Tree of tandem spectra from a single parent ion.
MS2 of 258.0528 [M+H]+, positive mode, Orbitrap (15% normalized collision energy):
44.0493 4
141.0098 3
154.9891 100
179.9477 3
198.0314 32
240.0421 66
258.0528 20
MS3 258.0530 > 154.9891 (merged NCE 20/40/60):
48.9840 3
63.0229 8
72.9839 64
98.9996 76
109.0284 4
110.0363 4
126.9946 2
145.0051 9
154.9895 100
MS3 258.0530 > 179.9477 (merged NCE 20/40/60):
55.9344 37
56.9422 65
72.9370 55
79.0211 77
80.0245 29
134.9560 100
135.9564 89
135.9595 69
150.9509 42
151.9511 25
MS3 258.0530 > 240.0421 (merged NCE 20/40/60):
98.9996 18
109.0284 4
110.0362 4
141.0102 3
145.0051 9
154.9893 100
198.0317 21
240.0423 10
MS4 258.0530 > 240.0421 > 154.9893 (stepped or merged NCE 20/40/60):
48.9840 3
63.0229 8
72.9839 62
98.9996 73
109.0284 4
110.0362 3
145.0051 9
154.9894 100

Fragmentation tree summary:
C11H13ClNO4+ -(C4H9NO2)-> C7H4ClO2+
C11H13ClNO4+ -(H2O)-> C11H11ClNO3+ -(C4H7NO)-> C7H4ClO2+
Formula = C11H12ClNO4
Smiles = CN(CCC(=O)O)C(=O)c1cc(O)ccc1Cl
